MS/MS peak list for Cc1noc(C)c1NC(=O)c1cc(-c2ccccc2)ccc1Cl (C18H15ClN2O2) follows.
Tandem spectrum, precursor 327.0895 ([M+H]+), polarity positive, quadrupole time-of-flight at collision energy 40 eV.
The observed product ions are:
152.0629:100 187.0318:8 215.0267:46
